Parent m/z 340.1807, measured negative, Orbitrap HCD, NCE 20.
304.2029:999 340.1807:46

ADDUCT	[M+Cl]-
FORMULA	C17H27N3O2
PRECURSOR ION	C17H27ClN3O2-
FRAGMENTS	304.2029 C17H26N3O2-
GROUPS	pyrimidine
SMILES	CNc1cc(=O)n(C2CCCCC2)c(=O)n1C1CCCCC1
